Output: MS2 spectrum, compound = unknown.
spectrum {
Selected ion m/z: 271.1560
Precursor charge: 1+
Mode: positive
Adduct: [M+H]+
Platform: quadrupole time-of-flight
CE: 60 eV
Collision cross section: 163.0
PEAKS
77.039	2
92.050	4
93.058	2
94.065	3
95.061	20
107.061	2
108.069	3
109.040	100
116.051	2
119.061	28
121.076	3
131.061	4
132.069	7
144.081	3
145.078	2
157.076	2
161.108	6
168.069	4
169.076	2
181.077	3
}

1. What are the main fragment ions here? 161.108 C10H13N2+, 132.069 C8H8N2+, 131.061 C8H7N2+, 119.061 C7H7N2+, 109.040 C5H5N2O+, 92.050 C6H6N+
2. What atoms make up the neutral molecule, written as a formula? C15H18N4O
3. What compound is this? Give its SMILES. Cc1cc(C(=O)Nc2ccccc2N2CCCC2)[nH]n1
